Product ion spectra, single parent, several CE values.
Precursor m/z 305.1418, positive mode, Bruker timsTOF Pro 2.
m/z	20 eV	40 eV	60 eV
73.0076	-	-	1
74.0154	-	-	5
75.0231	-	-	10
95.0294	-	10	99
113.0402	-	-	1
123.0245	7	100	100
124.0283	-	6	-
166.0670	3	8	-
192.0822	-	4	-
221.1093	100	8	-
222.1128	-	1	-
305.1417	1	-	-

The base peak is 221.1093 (C12H14FN2O+) when the collision energy is low and 123.0245 (C7H4FO+) when it is high.
ADDUCT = [M+H]+
FRAGMENTS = 221.1093 C12H14FN2O+, 123.0245 C7H4FO+, 95.0294 C6H4F+, 75.0231 C6H3+
FORMULA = C15H17FN4O2
SMILES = Cc1noc(CN2CCN(C(=O)c3ccc(F)cc3)CC2)n1
